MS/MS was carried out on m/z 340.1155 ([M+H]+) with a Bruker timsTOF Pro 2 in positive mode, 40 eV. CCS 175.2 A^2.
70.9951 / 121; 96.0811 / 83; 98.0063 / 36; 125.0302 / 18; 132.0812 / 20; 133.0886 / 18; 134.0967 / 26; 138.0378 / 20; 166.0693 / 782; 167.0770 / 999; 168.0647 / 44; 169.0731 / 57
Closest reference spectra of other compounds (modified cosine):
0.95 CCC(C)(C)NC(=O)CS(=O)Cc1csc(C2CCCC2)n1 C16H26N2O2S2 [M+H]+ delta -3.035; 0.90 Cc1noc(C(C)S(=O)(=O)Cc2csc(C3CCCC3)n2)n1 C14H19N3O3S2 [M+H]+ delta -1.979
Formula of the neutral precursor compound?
C15H21N3O2S2
What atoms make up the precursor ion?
C15H22N3O2S2+
What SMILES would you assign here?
CC(C)c1noc(CS(=O)Cc2csc(C3CCCC3)n2)n1
Compound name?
5-{[(2-cyclopentyl-1,3-thiazol-4-yl)methanesulfinyl]methyl}-3-(propan-2-yl)-1,2,4-oxadiazole
